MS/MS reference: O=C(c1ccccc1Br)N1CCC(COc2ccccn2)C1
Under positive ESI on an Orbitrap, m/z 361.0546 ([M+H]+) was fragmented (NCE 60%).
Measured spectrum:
94.0409 8
96.0440 5
172.9593 3
182.9437 100
